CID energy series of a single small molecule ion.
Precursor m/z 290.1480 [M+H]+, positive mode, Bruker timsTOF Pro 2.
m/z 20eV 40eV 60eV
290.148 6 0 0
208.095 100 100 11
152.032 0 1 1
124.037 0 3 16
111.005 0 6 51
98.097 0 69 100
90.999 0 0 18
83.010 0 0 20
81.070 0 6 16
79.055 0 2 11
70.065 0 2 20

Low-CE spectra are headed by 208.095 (C9H13F3NO+); high-CE spectra are headed by 98.097 (C6H12N+).
Top-ranked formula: C13H18F3N3O. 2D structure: Cc1cnn(CC2CCCCN2C(=O)CC(F)(F)F)c1.
